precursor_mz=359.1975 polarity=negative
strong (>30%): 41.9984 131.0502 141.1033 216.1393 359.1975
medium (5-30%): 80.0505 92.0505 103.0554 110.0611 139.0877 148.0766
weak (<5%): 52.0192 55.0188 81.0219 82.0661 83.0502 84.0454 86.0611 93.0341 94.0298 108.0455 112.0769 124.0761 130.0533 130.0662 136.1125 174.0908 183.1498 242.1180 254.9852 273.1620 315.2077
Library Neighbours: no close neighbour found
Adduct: [M-H]-
Candidate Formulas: C20H28N2O4 (-0.4 ppm), C12H30ClFN6O3 (-1.2 ppm), C21H24N6 (-4.1 ppm), C11H27F3N8S (+4.5 ppm); 23 CHNOPSFCl formulas within 5 ppm
Formula: C20H28N2O4
Precursor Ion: C20H27N2O4-
Diagnostic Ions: 41.9984 = cyanate
Smiles: CC(C)N(C)C(=O)C1CCN(C(=O)CCc2ccc(C(=O)O)cc2)CC1
Instrument: Orbitrap ID-X, MSn scans merged into one pseudo-MS2
Collision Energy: NCE 20/40/45/60 merged
